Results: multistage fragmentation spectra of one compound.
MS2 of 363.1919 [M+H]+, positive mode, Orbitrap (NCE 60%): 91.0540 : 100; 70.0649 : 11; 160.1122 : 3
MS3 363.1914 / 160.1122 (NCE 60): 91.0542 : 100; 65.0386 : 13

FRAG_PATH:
C19H27N2O5+, minus C8H13NO5 gives C11H14N+
Top-ranked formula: C19H26N2O5
Proposed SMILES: CC(C)CC(NC(=O)C1CCCN1C(=O)OCc1ccccc1)C(=O)O
Known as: Prolylleucine
